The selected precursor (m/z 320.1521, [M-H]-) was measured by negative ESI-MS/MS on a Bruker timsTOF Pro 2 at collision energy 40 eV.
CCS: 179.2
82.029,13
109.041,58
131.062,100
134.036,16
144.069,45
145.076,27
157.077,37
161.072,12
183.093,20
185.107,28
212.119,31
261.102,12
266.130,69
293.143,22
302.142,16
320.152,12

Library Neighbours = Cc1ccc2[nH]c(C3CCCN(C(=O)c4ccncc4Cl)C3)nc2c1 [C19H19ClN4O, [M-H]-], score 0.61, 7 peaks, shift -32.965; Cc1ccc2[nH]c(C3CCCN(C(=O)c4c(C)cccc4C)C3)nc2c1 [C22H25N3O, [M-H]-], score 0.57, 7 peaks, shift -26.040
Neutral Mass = 321.1590
Candidate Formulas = C18H19N5O (+1.3 ppm), C14H24FNO6 (+1.9 ppm), C18H27NS2 (+2.8 ppm), C12H24ClN5O3 (+8.1 ppm), C9H22F3N5O4 (-9.4 ppm); 27 CHNOPSFCl formulas within 10 ppm
Formula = C18H19N5O
Smiles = Cc1ccc2[nH]c(C3CCCN(C(=O)c4cncnc4)C3)nc2c1
